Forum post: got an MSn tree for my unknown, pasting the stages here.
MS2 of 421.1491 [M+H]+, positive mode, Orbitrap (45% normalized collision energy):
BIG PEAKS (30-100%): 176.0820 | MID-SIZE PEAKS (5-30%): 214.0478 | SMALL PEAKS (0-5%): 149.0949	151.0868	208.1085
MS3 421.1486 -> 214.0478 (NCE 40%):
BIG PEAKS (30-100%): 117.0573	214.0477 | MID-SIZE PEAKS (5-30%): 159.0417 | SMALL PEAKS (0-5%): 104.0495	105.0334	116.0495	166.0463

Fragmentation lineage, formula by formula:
C20H20F3N4O3+ -(C10H13N3O2)-> C10H7F3NO+
formula	C20H19F3N4O3
smiles	COCCN(C)c1ccc(NC(=O)c2nc(-c3ccccc3)oc2C(F)(F)F)cn1
name	DGAT1-IN-3
